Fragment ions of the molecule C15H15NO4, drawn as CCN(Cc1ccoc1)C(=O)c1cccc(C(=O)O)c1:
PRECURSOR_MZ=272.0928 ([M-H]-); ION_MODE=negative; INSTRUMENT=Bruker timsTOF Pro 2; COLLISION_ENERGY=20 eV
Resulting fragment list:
148.077 1000 / 171.045 788 /
272.094 787 / 228.104 277 /
200.072 200 / 122.061 149 /
77.041 113 / 210.092 61 /
226.087 61 / 157.065 49 /
199.064 44 / 150.056 34
